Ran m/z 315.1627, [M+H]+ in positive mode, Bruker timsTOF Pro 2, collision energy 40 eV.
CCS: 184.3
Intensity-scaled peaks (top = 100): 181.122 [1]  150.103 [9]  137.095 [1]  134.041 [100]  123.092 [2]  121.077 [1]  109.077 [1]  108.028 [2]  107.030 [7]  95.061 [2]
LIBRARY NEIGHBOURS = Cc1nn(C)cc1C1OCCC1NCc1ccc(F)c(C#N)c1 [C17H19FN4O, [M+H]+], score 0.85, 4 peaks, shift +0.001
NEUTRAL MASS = 314.1543
FORMULA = C17H19FN4O
FRAGMENTS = 134.041 C8H5FN+, 107.030 C7H4F+
GROUPS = tertiary amine, nitrile, benzene ring, morpholine, pyrazole, aryl fluoride
SMILES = CCn1cc(C2CN(Cc3ccc(F)c(C#N)c3)CCO2)cn1
NAME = 5-{[2-(1-ethyl-1H-pyrazol-4-yl)morpholin-4-yl]methyl}-2-fluorobenzonitrile
